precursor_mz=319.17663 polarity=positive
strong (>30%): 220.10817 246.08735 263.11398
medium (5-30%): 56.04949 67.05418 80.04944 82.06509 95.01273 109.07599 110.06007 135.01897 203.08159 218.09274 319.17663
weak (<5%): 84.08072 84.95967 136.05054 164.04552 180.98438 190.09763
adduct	[M+H]+
formula	C16H22N4O3
fragments	263.11398 C12H15N4O3+, 246.08735 C12H12N3O3+, 220.10817 C11H14N3O2+, 109.07599 C6H9N2+, 67.05418 C5H7+
groups	urea; piperidine; furan
smiles	CC(C)(C)NC(=O)N1CCC(c2nnc(-c3ccco3)o2)CC1
instrument	Orbitrap ID-X
collision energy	merged NCE 15/20/60
